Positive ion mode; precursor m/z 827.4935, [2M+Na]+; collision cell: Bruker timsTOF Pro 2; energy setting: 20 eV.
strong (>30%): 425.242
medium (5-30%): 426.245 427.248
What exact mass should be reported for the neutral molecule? 402.2519
Give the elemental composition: C23H34N2O4
Product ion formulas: 425.242 C23H34N2NaO4+
